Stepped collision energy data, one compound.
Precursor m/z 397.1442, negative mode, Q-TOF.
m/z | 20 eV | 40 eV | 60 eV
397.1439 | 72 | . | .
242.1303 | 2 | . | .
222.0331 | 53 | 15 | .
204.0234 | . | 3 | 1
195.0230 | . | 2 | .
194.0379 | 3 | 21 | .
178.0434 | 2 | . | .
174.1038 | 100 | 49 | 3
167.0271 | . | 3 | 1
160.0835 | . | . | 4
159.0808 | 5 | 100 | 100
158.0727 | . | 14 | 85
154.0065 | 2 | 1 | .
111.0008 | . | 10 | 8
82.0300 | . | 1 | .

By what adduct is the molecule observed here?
[M-H]-
MS2 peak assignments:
222.0331 C11H9ClNO2-; 194.0379 C10H9ClNO-; 174.1038 C10H12N3-; 158.0727 C9H8N3-
Formula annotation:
C21H23ClN4O2
Give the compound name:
4-[(4-chlorophenyl)formamido]-N-[2-cyano-4-(dimethylamino)-5-methylphenyl]butanamide
Structure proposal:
Cc1cc(NC(=O)CCCNC(=O)c2ccc(Cl)cc2)c(C#N)cc1N(C)C
